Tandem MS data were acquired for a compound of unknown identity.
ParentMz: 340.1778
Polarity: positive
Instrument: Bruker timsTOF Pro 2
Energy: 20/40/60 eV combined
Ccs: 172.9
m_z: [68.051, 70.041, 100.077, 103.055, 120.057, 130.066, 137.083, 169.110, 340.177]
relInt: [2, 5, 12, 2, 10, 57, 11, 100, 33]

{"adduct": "[M+H]+", "neutral_mass": "339.1695", "fragments": "169.110 C7H13N4O+; 137.083 C6H9N4+; 130.066 C9H8N+; 120.057 C6H6N3+; 100.077 C5H10NO+; 70.041 C2H4N3+", "formula": "C18H21N5O2", "groups": "amide; methoxy; benzene ring; indole; pyrrolidine", "smiles": "COC1CC(c2ncn[nH]2)N(C(=O)CCc2c[nH]c3ccccc23)C1"}
